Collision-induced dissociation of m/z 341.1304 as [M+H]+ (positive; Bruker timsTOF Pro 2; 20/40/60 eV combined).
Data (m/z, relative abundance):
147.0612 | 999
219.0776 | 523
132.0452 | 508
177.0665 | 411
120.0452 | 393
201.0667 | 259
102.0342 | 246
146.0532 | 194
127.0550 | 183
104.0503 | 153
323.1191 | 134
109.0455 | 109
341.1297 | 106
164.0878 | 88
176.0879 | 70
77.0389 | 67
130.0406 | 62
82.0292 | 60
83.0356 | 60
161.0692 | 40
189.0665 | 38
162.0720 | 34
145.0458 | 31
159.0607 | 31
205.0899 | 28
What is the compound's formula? C19H17FN2O3
Propose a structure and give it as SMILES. C(#N)c1ccccc1OCC(=O)N1CC(O)CC1c1cccc(F)c1
